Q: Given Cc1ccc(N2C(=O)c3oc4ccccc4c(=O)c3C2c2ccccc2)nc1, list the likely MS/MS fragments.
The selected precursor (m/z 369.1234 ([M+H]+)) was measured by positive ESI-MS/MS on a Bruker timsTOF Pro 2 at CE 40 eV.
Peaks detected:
BEGIN PEAKS
[92.050,19]
[135.056,21]
[171.056,15]
[179.086,6]
[195.092,13]
[208.100,6]
[220.100,6]
[221.108,30]
[233.061,15]
[235.077,13]
[249.103,20]
[261.055,6]
[263.082,100]
[291.077,37]
[341.130,57]
[369.124,23]
END PEAKS
Collision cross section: 186.7
